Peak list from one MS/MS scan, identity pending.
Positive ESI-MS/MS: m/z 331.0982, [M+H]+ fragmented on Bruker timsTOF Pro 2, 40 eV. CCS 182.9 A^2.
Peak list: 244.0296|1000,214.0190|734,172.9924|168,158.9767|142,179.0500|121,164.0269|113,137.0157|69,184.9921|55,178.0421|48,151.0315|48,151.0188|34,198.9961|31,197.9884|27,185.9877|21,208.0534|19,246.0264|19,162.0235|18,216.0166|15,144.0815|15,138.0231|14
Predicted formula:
C15H20Cl2N2O2
Please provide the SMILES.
C(CN1CCOC(c2ccc(Cl)c(Cl)c2)C1)C(=O)NCC
